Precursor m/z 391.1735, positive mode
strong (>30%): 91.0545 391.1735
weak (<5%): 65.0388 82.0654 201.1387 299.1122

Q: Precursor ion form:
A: [M+H]+
Q: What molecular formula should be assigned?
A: C20H21F3N4O
Q: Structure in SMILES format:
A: Cc1nc(C(=O)N2CC3CN(Cc4ccccc4)CC3C2)cc(C(F)(F)F)n1
Q: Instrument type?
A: Orbitrap ID-X
Q: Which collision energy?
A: stepped or merged NCE 20/45/60
